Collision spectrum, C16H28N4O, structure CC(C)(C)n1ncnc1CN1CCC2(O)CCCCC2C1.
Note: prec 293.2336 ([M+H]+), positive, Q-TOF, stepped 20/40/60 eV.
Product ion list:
mz = [79.055,82.041,109.100,111.067,137.120,138.128,150.128,168.139,219.161,237.171,275.223,293.234]
intensity = [4,4,10,15,5,10,71,100,32,17,21,51]
label = ["C6H7+","C3H4N3+","C8H13+","C4H7N4+","C9H15N+","C9H16N+","C10H16N+","C10H18NO+","C12H19N4+","C12H21N4O+","C16H27N4+","C16H29N4O+"]
